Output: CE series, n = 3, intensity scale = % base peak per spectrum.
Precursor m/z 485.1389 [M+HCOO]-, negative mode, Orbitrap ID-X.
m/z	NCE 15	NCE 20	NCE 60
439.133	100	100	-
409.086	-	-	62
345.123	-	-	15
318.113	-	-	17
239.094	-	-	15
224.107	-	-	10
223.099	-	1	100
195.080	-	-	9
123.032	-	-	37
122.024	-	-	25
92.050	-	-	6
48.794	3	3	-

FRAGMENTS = 439.133 C23H23N2O5S-, 409.086 C21H17N2O5S-
FORMULA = C23H24N2O5S
SMILES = COc1ccc(OC)c(NS(=O)(=O)c2ccc(NC(=O)CCc3ccccc3)cc2)c1
